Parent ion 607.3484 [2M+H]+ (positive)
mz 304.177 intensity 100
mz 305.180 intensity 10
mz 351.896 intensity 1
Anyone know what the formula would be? C15H21N5O2
What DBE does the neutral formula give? 8
Instrument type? Bruker timsTOF Pro 2
CE: 20 eV
CCS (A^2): 276.8
